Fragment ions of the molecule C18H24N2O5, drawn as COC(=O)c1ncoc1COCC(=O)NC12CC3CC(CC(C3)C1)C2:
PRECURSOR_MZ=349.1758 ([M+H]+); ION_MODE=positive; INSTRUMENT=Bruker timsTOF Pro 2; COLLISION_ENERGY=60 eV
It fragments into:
77.0392 18
79.0550 29
81.0707 10
91.0548 12
93.0705 46
107.0861 32
110.0243 18
135.1172 100
CCS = 186.3
